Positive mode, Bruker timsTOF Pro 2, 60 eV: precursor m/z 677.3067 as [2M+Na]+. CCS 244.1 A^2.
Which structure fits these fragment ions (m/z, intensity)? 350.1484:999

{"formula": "C18H21N3O3", "precursor_ion": "C36H42N6NaO6+", "fragments": "350.1484 C18H21N3NaO3+", "rdbe": "10"}
